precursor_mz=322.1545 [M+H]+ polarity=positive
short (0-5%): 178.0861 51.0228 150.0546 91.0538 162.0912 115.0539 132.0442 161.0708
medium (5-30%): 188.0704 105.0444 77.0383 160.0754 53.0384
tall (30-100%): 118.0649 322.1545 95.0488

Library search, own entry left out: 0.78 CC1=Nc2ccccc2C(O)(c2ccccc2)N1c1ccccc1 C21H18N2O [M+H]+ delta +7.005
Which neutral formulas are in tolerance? C19H19N3O2 (-1.6 ppm), C8H21F2N5O6 (+3.8 ppm), C14H22F3N3S (-4.5 ppm), C13H25Cl2N5 (-4.6 ppm), C12H24FN5S2 (+4.7 ppm); 17 CHNOPSFCl formulas within 5 ppm
Which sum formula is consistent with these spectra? C19H19N3O2
Annotated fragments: 188.0704 C11H10NO2+; 160.0754 C10H10NO+; 118.0649 C8H8N+; 105.0444 C6H5N2+; 77.0383 C6H5+; 53.0384 C4H5+
SMILES: CC(=NNC(=O)c1cccc(N2CCCC2=O)c1)c1ccccc1
MS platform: Orbitrap ID-X
CE: NCE 20/30/60 merged
